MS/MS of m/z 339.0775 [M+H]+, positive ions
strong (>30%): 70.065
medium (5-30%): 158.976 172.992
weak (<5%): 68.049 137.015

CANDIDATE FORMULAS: C15H16Cl2N4O (+0.3 ppm), C11H16F5O4P (-1.2 ppm), C13H12ClFN6O2 (+2.3 ppm), C12H17Cl2FN4O2 (-3.1 ppm); 58 CHNOPSFCl formulas within 5 ppm
FORMULA: C15H16Cl2N4O
FRAGMENTS: 172.992 C8H7Cl2+, 158.976 C7H5Cl2+, 137.015 C8H6Cl+, 70.065 C4H8N+
DIAGNOSTIC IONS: 70.065 = pyrrolinium (proline/pyrrolidine immonium)
RDBE: 9
GROUPS: amide; benzene ring; pyrrolidine; aryl chloride
SMILES: O=C(CCc1ccc(Cl)c(Cl)c1)N1CCC(n2ccnn2)C1
INSTRUMENT: Orbitrap ID-X
COLLISION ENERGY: 60% (normalized)
